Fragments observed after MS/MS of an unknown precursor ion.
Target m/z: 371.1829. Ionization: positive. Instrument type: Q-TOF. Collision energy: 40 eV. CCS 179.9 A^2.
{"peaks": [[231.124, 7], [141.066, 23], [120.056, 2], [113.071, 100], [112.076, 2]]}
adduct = [M+H]+
formula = C18H22N6O3
smiles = O=C(CN1CCCNC1=O)N1CCC(c2nc(-c3ccccn3)no2)CC1
